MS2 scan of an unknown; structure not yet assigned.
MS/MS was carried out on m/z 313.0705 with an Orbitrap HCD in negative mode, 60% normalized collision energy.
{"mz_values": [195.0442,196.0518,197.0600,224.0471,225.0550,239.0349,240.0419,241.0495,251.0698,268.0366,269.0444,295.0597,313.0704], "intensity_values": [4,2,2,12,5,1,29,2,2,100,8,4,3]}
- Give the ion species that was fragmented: [M-H]-
- Exact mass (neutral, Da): 314.0790
- Identify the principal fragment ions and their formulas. 269.0444 C15H9O5-, 268.0366 C15H8O5-, 240.0419 C14H8O4-, 225.0550 C14H9O3-, 224.0471 C14H8O3-
- Which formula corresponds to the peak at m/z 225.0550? C14H9O3-
- Determine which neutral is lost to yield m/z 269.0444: C2H4O
- MolecularFormula: C17H14O6
- How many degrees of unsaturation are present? 11
- npclassifier: Polyketides; Polycyclic aromatic polyketides
- What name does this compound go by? 1,3,8-trihydroxy-6-[(2S)-2-hydroxypropyl]anthracene-9,10-dione
- What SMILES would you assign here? CC(O)Cc1cc(O)c2c(c1)C(=O)c1cc(O)cc(O)c1C2=O
- Anyone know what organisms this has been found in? Penicillium restrictum, Penicillium oxalicum and others
